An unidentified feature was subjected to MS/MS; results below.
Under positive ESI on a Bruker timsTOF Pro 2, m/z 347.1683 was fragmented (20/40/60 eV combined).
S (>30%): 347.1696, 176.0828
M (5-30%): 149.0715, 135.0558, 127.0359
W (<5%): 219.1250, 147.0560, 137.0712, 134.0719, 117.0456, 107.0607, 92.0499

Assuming [M+H]+, what neutral mass results? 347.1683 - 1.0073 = 346.1610 Da.
Taking C18H20F2N4O from the 59 candidates at 10 ppm (+1.5 ppm error, RDBE 10).
Product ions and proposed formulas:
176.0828 C9H10N3O+, loss of C9H11F2N
149.0715 C8H9N2O+, loss of C10H12F2N2
127.0359 C7H5F2+, loss of C11H16N4O
The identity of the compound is CCN(Cc1nc(N)c2c(C)c(C)oc2n1)Cc1c(F)cccc1F, formula C18H20F2N4O.
Some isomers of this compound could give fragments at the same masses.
